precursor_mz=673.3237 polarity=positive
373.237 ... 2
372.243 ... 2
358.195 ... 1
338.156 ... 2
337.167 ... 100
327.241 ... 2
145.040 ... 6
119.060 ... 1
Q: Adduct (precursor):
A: [2M+H]+
Q: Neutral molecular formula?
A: C19H20N4O2
Q: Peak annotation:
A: 337.167 C19H21N4O2+; 145.040 C8H5N2O+
Q: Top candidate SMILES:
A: CC(C)CC(=O)Nc1ccc(NC(=O)c2cnn3ccccc23)cc1
Q: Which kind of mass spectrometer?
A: Bruker timsTOF Pro 2
Q: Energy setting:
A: 40 eV
Q: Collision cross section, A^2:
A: 265.4
